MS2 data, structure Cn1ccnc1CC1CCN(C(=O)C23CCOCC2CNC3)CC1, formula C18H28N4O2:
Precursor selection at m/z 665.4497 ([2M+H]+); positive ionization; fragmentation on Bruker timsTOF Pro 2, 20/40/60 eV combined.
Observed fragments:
Strong (> 30 %): [333.2295 [C18H29N4O2+]]
Medium (5–30 %): [126.0905 [C7H12NO+] 180.1504 [C10H18N3+] 192.1504 [C11H18N3+]]
CCS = 254.0
